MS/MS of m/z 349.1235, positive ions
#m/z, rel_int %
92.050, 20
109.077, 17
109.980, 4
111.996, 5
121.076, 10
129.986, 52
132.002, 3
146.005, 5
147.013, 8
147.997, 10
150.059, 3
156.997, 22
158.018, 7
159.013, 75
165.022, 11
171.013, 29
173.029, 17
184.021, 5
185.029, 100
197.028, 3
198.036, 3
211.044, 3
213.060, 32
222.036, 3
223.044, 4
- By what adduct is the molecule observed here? [M+H]+
- Monoisotopic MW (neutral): 348.1153
- Molecular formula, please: C17H18ClFN4O
- Inferred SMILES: Cc1ccc(NC(=O)C2CCCN(c3ncc(Cl)cc3F)C2)nc1
- Instrument: Bruker timsTOF Pro 2
- Energy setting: 60 eV
- CCS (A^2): 179.1
